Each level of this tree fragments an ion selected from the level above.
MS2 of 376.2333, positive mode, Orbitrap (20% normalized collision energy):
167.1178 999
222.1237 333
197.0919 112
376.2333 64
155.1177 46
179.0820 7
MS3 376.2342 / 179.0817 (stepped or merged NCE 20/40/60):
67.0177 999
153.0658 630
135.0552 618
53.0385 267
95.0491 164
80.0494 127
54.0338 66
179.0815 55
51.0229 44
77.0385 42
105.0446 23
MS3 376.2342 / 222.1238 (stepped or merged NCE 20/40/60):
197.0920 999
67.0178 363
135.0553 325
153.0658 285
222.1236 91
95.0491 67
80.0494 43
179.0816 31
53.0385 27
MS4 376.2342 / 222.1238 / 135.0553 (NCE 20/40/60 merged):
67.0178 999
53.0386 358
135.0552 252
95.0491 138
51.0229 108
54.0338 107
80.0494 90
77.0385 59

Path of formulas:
C19H30N5O3+, minus C10H19N3O gives C9H11N2O2+
C19H30N5O3+, minus C8H14N2O gives C11H16N3O2+, minus C4H9NO gives C7H7N2O+
State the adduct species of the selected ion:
[M+H]+
Formula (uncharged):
C19H29N5O3
2D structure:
COCCn1nc(C)c(CN(C)C(=O)c2n[nH]c3c2CC(C)OC3C)c1C
